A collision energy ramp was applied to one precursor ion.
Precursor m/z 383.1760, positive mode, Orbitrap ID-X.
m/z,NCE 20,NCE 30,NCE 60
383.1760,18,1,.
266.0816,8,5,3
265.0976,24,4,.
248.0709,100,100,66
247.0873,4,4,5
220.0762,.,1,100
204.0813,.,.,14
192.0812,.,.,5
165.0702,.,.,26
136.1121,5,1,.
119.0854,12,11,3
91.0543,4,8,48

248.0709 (C16H10NO2+) dominates at low energy and 220.0762 (C15H10NO+) at high energy.
Adduct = [M+H]+
Fragments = 265.0976 C16H13N2O2+; 248.0709 C16H10NO2+; 220.0762 C15H10NO+; 204.0813 C15H10N+; 119.0854 C9H11+; 91.0543 C7H7+
Formula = C25H22N2O2
Smiles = CCC(NC(=O)c1c(O)c(-c2ccccc2)nc2ccccc12)c1ccccc1
Name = 3-hydroxy-2-phenyl-N-(1-phenylpropyl)quinoline-4-carboxamide
